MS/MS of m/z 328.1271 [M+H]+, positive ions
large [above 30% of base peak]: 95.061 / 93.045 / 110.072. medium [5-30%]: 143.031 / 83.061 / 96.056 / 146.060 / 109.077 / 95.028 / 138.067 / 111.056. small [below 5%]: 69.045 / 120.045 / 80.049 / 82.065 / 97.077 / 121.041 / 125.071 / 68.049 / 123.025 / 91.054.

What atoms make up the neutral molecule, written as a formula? C15H16F3N3O2
What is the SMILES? Cc1n[nH]cc1CNC(=O)C(C)Oc1ccccc1C(F)(F)F
Which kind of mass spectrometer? Bruker timsTOF Pro 2
CE: 60 eV
CCS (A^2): 175.9
